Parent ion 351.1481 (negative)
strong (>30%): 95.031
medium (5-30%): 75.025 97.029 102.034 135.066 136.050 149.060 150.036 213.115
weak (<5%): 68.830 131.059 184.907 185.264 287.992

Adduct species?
[M+HCOO]-
Neutral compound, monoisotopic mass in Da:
306.1492
Candidate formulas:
C8H19FN10S (0.0 ppm), C15H19FN4O2 (+2.3 ppm), C10H22N6O3S (+8.1 ppm), C10H17F3N8 (-9.6 ppm); 25 CHNOPSFCl formulas within 10 ppm
Give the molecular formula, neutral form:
C15H19FN4O2
Which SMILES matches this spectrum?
CC(O)C(NC(=O)NCc1cnn(C)c1)c1ccccc1F
MS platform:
Bruker timsTOF Pro 2
CE:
40 eV
Collision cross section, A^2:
183.5
